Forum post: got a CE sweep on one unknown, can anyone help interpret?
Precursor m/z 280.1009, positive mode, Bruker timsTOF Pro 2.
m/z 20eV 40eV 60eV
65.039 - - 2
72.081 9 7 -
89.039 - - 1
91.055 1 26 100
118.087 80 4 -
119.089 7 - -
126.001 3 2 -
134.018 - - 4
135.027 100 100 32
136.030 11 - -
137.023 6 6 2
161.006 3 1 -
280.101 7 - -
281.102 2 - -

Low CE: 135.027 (C8H7S+) most intense. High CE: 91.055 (C7H7+) most intense.
1. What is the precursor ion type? [M+H]+
2. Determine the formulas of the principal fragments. 135.027 C8H7S+; 118.087 C5H12NO2+; 91.055 C7H7+
3. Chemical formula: C14H17NO3S
4. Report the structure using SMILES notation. CCCN(CC(=O)O)C(=O)C1CSc2ccccc21
